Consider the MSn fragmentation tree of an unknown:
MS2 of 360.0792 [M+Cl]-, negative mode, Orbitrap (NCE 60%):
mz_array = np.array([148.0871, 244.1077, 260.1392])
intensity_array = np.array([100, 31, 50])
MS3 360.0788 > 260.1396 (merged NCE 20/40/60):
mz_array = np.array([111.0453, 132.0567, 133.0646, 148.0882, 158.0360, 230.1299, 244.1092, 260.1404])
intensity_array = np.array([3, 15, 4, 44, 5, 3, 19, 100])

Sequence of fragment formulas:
C14H19ClN3O4S- -(ClHO2S)-> C14H18N3O2-
FORMULA	C14H19N3O4S
SMILES	CN1c2ccc(NC(=O)C3CCOCC3)cc2N(C)S1(=O)=O
